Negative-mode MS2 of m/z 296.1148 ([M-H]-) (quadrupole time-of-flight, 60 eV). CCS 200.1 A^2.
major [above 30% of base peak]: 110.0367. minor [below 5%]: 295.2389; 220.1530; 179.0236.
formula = C15H15N5O2
smiles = Cc1noc(CC(NC(=O)c2cn[nH]c2)c2ccccc2)n1
